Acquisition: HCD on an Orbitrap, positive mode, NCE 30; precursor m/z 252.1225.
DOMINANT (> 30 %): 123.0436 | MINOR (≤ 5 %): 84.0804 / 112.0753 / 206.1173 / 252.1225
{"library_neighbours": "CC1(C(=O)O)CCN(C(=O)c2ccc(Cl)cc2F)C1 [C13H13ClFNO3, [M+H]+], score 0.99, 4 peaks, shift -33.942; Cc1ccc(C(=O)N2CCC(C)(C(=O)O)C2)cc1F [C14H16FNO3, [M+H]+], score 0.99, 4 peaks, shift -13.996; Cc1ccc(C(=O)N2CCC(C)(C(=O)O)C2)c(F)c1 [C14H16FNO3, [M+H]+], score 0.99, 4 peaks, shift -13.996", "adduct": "[M+H]+", "neutral_mass": "251.1158", "candidate_formulas": "C11H19F2NOS (-1.3 ppm), C7H18N5O3P (+2.0 ppm), C13H17NO4 (-2.1 ppm); 5 CHNOPSFCl formulas within 5 ppm", "formula": "C13H17NO4", "precursor_ion": "C13H18NO4+", "neutral_losses": "CH2O2 (formic acid (or H2O + CO)) to 206.1173", "name": "1-(3,5-dimethylfuran-2-carbonyl)-3-methylpyrrolidine-3-carboxylic acid", "smiles": "Cc1cc(C)c(C(=O)N2CCC(C)(C(=O)O)C2)o1"}
